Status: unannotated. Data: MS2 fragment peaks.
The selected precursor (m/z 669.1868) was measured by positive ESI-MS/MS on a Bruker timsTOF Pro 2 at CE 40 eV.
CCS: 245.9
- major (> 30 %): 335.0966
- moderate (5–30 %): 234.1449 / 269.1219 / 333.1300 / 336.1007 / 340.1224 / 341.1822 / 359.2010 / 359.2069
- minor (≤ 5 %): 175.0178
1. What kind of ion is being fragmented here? [2M+H]+
2. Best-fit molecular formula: C15H15FN4O2S
3. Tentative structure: Cc1cc(S(=O)(=O)Nc2[nH]nc(C3CC3)c2C#N)cc(C)c1F
